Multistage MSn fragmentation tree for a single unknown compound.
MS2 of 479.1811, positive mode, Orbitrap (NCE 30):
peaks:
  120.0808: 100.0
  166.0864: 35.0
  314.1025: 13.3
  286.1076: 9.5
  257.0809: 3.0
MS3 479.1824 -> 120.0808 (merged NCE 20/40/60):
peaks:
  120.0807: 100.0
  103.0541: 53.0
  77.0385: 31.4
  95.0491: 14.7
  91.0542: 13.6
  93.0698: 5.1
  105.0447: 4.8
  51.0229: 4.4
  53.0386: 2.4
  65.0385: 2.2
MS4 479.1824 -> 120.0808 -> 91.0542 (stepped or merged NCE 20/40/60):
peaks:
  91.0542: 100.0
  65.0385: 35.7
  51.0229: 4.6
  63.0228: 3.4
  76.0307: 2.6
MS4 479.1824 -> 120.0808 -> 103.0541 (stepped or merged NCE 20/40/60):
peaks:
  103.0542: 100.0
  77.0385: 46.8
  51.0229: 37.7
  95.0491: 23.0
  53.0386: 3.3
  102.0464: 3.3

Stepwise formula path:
C26H27N2O7+ -(C18H17NO7)-> C8H10N+ -(CH3N)-> C7H7+
C26H27N2O7+ -(C18H17NO7)-> C8H10N+ -(H3N)-> C8H7+
Q: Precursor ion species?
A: [M+H]+
Q: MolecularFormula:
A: C26H26N2O7
Q: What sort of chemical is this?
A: Organic acids and derivatives / Carboxylic acids and derivatives
Q: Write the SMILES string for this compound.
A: O=C(COc1ccc2c3c(c(=O)oc2c1)CCCC3)NCC(=O)NC(Cc1ccccc1)C(=O)O
Q: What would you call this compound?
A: EiM07-17378
